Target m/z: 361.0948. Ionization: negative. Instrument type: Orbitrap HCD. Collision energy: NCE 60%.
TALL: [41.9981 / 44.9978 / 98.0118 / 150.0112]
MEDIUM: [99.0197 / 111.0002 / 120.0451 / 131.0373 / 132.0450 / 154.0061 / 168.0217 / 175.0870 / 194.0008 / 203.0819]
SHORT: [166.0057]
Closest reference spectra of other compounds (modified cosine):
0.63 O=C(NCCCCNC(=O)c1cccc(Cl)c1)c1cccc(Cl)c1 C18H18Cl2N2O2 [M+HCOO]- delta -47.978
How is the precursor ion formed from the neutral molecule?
[M+HCOO]-
Determine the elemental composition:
C17H17ClN2O2
Mass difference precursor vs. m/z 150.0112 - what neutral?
C10H13NO4
Key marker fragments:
41.9981 = cyanate
Structure, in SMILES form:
CC(NC(=O)CNC(=O)c1cccc(Cl)c1)c1ccccc1
